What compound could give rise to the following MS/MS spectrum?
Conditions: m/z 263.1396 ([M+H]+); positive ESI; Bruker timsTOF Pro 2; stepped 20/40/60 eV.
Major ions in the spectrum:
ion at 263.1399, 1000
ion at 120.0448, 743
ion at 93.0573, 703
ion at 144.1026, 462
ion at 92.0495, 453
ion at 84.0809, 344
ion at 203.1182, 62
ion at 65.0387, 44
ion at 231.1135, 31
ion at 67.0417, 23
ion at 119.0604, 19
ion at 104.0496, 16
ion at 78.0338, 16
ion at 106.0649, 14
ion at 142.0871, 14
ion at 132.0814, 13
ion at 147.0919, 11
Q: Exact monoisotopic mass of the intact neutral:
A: 262.1317
Q: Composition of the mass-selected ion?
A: C14H19N2O3+
Q: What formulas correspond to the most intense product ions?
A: 144.1026 C7H14NO2+; 120.0448 C7H6NO+; 93.0573 C6H7N+
Q: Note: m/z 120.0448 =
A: C7H6NO+
Q: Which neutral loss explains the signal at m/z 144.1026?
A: C7H5NO
Q: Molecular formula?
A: C14H18N2O3
Q: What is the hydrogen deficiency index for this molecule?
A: 7
Q: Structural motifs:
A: ester; amide; methoxy; pyridine
Q: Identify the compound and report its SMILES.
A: C1CC1N(C(=O)Cc1cccnc1)C(C)C(=O)OC
Q: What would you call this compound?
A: methyl 2-[N-cyclopropyl-2-(pyridin-3-yl)acetamido]propanoate
